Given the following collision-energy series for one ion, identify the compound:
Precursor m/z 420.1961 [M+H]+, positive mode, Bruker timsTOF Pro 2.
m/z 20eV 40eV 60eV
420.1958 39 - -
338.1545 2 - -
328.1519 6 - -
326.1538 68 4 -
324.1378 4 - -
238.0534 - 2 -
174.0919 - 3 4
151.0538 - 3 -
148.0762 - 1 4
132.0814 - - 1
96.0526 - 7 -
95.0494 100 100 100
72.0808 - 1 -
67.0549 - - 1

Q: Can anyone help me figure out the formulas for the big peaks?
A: 326.1538 C15H24N3O3S+, 95.0494 C6H7O+
Q: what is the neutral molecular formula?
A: C21H29N3O4S
Q: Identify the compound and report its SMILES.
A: N(C)(C)CCN(Cc1ccc(C)o1)S(=O)(=O)c1ccc2c(c1)CC(C)N2C(C)=O
